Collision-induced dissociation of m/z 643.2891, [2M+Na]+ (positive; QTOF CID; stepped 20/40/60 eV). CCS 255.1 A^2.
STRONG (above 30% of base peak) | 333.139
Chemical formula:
C16H20F2N2O2
Molecular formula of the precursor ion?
C32H40F4N4NaO4+
